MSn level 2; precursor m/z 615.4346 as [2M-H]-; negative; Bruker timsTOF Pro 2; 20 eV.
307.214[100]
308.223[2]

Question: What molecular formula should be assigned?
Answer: C16H28N4O2
